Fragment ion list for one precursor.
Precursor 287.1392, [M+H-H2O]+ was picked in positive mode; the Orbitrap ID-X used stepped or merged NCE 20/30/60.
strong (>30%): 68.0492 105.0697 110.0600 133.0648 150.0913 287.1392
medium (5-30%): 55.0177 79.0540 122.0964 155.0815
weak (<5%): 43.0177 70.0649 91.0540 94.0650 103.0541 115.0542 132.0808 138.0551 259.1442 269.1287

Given [M+H-H2O]+, one obtains M = 287.1392 + 17.0033 = 304.1425 Da.
There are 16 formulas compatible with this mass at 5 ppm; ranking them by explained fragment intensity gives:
C16H20N2O4 +0.6 ppm, 100%
C10H21N6O3P +4.0 ppm, 99%
C13H21FN2O5 -3.2 ppm, 97%
C9H20N8O2S -1.7 ppm, 94%
C16H20N2O4 was retained as the molecular formula: +0.6 ppm, RDBE 8, best fragment agreement.
Major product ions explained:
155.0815 C7H11N2O2+, loss of C9H8O
150.0913 C9H12NO+, loss of C7H7NO2
133.0648 C9H9O+, loss of C7H10N2O2
122.0964 C8H12N+, loss of C8H7NO3
110.0600 C6H8NO+, loss of C10H11NO2
105.0697 C8H9+, loss of C8H10N2O3
79.0540 C6H7+, loss of C10H12N2O3
68.0492 C4H6N+, loss of C12H13NO3
55.0177 C3H3O+, loss of C13H16N2O2
Hence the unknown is Cc1noc(C)c1CC(=O)NCC1(O)CCCc2occc21, corresponding to C16H20N2O4.
